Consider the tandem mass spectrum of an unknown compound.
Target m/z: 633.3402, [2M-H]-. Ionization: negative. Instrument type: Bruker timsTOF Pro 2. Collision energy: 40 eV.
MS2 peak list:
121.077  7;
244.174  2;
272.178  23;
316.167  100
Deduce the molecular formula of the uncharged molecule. C17H23N3O3. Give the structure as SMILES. C12CCCCC1CC(C(=O)O)N2C(=O)c1cc(C)nnc1CC.
